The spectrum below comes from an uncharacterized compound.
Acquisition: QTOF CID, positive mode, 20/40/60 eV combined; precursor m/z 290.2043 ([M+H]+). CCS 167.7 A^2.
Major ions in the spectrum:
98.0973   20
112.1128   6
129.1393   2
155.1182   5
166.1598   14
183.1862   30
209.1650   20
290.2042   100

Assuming [M+H]+, subtracting the adduct gives 290.2043 - 1.0073 = 289.1970 Da for the neutral.
6 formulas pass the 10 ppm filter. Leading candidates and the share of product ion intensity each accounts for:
C14H25F2N3O +1.6 ppm, 100%
C17H24FN3 +5.5 ppm, 74%
C14H28FN3S -6.1 ppm, 74%
C17H24FN3 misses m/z 209.1650; C14H25F2N3O gets it as C12H21N2O+.
The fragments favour C14H25F2N3O (+1.6 ppm; RDBE 3).
Here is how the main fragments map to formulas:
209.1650 C12H21N2O+, loss of C2H5F2N
183.1862 C11H23N2+, loss of C3H3F2NO
166.1598 C11H20N+, loss of C3H6F2N2O
155.1182 C8H15N2O+, loss of C6H11F2N
112.1128 C7H14N+, loss of C7H12F2N2O
98.0973 C6H12N+, loss of C8H14F2N2O
Fragment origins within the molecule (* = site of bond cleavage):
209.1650 *C(=O)NC(C)C1CCCN(C2CCC2)C1
183.1862 *NC(C)C1CCCN(C2CCC2)C1
166.1598 *C(C)C1CCCN(C2CCC2)C1
155.1182 *C(=O)NC(C)C1CCCN(*)C1
We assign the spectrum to 1-[1-(1-cyclobutylpiperidin-3-yl)ethyl]-3-(2,2-difluoroethyl)urea, formula C14H25F2N3O, SMILES CC(NC(=O)NCC(F)F)C1CCCN(C2CCC2)C1.
